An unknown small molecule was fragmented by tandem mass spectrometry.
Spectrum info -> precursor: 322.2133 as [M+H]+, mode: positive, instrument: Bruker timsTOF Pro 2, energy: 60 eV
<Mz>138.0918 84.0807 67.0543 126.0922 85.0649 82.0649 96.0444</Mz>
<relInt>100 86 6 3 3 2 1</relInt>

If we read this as [M+H]+, the neutral should be 322.2133 - 1.0073 = 321.2060 Da.
14 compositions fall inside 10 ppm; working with C17H27N3O3 (+2.4 ppm; RDBE 6).
Key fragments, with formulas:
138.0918 C8H12NO+, loss of C9H16N2O2
126.0922 C7H12NO+, loss of C10H16N2O2
84.0807 C5H10N+, loss of C12H18N2O3
67.0543 C5H7+, loss of C12H21N3O3
Fragments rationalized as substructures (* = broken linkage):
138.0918 *CCC(=O)N1CCCC1C*
84.0807 *CC1CCCN1*
Structure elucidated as Cc1nccn1CC1CCCN1C(=O)CCOC1CCOCC1; its formula is C17H27N3O3.
